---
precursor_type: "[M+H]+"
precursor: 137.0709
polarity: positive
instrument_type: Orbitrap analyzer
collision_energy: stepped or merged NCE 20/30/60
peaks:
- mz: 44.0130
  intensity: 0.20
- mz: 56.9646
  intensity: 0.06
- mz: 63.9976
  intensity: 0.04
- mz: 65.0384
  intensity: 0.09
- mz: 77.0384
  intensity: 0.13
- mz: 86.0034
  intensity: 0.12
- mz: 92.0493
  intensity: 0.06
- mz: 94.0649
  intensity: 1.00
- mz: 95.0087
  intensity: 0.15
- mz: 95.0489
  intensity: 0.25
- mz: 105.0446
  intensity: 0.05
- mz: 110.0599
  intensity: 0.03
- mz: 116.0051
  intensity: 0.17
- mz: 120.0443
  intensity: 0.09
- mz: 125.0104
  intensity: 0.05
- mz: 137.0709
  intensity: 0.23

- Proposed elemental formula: C7H8N2O
- Name: 3-aminobenzamide
- What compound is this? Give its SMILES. NC(=O)c1cccc(N)c1
